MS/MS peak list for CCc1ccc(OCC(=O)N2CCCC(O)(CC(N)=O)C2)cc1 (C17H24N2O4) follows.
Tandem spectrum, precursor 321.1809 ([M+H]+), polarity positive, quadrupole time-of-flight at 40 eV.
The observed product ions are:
77.0389;10 79.0543;37 81.0697;11 82.0652;9 91.0540;13 96.0811;74 103.0544;13 105.0700;66 107.0493;14 107.0858;36 108.0824;20 109.0890;30 122.0610;9 124.0759;30 135.0811;100 136.0767;78 138.0915;31 153.1026;63 165.0787;43 230.1541;22
